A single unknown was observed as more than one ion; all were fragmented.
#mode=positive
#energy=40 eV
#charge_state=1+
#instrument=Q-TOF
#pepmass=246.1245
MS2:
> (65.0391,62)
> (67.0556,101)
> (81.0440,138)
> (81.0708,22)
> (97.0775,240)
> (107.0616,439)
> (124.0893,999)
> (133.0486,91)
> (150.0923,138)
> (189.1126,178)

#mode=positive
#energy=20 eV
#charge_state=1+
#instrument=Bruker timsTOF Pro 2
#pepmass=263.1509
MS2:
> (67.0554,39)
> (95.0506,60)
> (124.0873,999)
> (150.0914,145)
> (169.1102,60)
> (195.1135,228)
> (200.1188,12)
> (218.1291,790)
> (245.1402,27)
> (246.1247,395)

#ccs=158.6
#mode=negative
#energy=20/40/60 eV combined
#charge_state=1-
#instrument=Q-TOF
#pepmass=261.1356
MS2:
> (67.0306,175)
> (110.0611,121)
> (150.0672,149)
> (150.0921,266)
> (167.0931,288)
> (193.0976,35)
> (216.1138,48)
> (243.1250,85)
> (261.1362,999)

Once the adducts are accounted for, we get 262.1438 from 246.1245 as [M+H-NH3]+; 262.1436 from 263.1509 as [M+H]+; 262.1429 from 261.1356 as [M-H]-.
1. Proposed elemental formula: C13H18N4O2
2. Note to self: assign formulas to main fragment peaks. from the [M-H]- precursor, 167.0931 C7H11N4O-, 150.0921 C9H12NO-, 150.0672 C7H8N3O-, 110.0611 C6H8NO-, 67.0306 C3H3N2-
3. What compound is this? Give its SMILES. CC(Cn1cccn1)(NC(=O)C1CC=CC1)C(N)=O
